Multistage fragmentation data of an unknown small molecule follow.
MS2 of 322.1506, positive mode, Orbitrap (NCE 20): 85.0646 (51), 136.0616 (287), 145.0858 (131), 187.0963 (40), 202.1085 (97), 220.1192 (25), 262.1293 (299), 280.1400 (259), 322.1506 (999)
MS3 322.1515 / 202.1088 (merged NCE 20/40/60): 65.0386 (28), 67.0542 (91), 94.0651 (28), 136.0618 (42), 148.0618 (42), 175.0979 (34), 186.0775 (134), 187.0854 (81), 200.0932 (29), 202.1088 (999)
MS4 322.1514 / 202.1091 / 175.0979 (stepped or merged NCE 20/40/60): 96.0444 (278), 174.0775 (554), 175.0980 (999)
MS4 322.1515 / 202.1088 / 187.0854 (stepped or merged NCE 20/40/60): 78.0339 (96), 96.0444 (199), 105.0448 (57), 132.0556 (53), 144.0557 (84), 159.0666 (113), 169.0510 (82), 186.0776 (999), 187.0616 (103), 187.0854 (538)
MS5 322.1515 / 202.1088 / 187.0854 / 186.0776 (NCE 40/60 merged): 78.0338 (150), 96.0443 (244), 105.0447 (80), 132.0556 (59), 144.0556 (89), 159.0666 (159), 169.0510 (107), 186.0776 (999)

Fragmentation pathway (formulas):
C14H20N5O4+, minus C4H8O4 gives C10H12N5+, minus CHN gives C9H11N4+
C14H20N5O4+, minus C4H8O4 gives C10H12N5+, minus CH3 gives C9H9N5+, minus H gives C9H8N5+
ADDUCT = [M+H]+
FORMULA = C14H19N5O4
CLASS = Organoheterocyclic compounds > Imidazopyrimidines > Purines and purine derivatives
SMILES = O(CC(CCn1cnc2cnc(N)nc21)COC(C)=O)C(C)=O
NAME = famciclovir
